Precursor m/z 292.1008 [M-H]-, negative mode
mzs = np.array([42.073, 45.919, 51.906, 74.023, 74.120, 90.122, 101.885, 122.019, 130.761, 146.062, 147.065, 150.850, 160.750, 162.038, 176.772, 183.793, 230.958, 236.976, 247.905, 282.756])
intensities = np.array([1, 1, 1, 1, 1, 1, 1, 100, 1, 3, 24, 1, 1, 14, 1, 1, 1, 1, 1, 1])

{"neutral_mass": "293.1086", "candidate_formulas": "C15H19NO3S (-1.7 ppm), C10H19F4NO2S (+2.8 ppm), C10H14F3N5O2 (-6.4 ppm), C12H18ClF2N3O (-8.8 ppm), C18H15NO3 (+9.8 ppm); 25 CHNOPSFCl formulas within 10 ppm", "formula": "C15H19NO3S", "rdbe": "7", "groups": "carboxylic acid; amide; thioether; benzene ring; pyrrolidine", "smiles": "CSCc1ccc(C(=O)N2CCC(C)(C(=O)O)C2)cc1", "instrument": "Bruker timsTOF Pro 2", "collision_energy": "60 eV", "ccs": "178.5"}
